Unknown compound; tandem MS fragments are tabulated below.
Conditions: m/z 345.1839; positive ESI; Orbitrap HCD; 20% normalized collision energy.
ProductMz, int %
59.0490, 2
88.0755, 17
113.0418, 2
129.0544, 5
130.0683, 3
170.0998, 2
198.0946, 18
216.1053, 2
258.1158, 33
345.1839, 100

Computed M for [M+H]+: 345.1839 - 1.0073 = 344.1766
With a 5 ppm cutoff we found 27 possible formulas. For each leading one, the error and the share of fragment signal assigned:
C14H30F2N2OS2 -0.4 ppm, 72%
C16H28N2O4S -1.0 ppm, 100%
C10H29N6O3PS +2.0 ppm, 79%
C9H25FN8O3S +3.5 ppm, 100%
Parsimony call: C16H28N2O4S (-1.0 ppm, RDBE 4) beats C9H25FN8O3S, which covers the fragments equally but needs more heteroatom kinds.
Subformula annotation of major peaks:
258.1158 C12H20NO3S+, loss of morpholine (C4H9NO)
198.0946 C10H16NOS+, loss of C6H13NO3
129.0544 C6H9O3+, loss of C10H20N2OS
88.0755 C4H10NO+, loss of C12H19NO3S
These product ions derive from CC(=O)OC(C)(C)C(=O)NCC1(N2CCOCC2)CCSCC1, molecular formula C16H28N2O4S.
